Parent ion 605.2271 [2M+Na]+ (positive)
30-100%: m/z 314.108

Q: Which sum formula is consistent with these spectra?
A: C15H15F2N3O
Q: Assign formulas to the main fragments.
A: 314.108 C15H15F2N3NaO+
Q: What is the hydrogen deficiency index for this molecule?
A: 9
Q: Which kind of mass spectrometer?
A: Bruker timsTOF Pro 2
Q: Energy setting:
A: stepped 20/40/60 eV
Q: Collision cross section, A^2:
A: 233.4
